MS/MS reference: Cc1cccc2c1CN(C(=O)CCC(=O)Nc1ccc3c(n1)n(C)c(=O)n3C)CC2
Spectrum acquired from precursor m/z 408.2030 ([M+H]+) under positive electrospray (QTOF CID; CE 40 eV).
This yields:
mz,intensity
230.1183,100
131.0863,41
212.1080,29
148.1133,17
202.1236,11
261.0994,9
215.0937,8
185.0990,8
Ion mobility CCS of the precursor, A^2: 207.1
